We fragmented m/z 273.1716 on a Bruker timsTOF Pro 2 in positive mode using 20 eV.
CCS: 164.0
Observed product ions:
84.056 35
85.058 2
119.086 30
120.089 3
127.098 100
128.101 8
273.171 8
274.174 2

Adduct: [M+H]+
Neutral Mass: 272.1637
Precursor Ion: C15H21N4O+
Fragments: 127.098 C5H11N4+, 119.086 C9H11+, 84.056 C3H6N3+
Formula: C15H20N4O
Rdbe: 8
Groups: amide; benzene ring
Smiles: Cc1ccc(C)c(CC(=O)N(C)Cc2ncnn2C)c1
Name: 2-(2,5-dimethylphenyl)-N-methyl-N-[(1-methyl-1H-1,2,4-triazol-5-yl)methyl]acetamide
